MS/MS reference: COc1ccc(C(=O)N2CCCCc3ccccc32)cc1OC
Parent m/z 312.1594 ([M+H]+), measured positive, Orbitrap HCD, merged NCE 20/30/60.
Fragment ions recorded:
(79.0538, 61) (C6H7+),(94.0409, 35) (C6H6O+),(95.0487, 35) (C6H7O+),(104.0490, 25) (C7H6N+),(109.0644, 37) (C7H9O+),(118.0649, 65) (C8H8N+),(122.0359, 48) (C7H6O2+),(132.0441, 988) (C8H6NO+),(132.0806, 22) (C9H10N+),(137.0594, 37) (C8H9O2+),(146.0598, 215) (C9H8NO+),(146.0962, 130) (C10H12N+),(155.0699, 98),(165.0544, 571) (C9H9O3+),(174.0913, 512) (C11H12NO+),(312.1596, 1000) (C19H22NO3+)
